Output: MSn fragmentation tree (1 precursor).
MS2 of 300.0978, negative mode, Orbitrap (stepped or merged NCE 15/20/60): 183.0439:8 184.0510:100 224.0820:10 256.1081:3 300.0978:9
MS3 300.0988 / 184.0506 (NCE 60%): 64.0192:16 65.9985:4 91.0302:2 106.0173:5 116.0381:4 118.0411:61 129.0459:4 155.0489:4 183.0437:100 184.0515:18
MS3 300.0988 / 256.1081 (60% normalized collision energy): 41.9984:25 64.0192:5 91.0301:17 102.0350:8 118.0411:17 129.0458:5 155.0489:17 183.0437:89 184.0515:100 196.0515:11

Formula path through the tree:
C15H14N3O4-, minus C5H8O3 gives C10H6N3O-
C15H14N3O4-, minus CO2 gives C14H14N3O2-
Adduct	[M-H]-
Formula	C15H15N3O4
Smiles	COCCCn1c(C(=O)O)cc2c(=O)n3ccccc3nc21
